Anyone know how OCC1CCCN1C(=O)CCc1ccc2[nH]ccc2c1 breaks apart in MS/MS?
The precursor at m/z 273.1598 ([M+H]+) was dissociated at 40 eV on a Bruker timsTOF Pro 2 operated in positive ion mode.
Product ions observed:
minor, up to 5%: m/z 144.081	77.039
intermediate, 5 to 30%: m/z 102.092	84.081
dominant, over 30%: m/z 130.066
